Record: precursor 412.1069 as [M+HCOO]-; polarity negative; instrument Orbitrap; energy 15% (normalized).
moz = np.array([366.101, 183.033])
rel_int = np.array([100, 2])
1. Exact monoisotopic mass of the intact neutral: 367.1088
2. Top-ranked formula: C20H18ClN3O2
3. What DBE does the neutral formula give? 13
4. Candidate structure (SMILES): Clc1ccc(NC(=O)CNC(=O)CCc2ccc3ccccc3n2)cc1
5. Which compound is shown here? N-{[(4-chlorophenyl)carbamoyl]methyl}-3-(quinolin-2-yl)propanamide
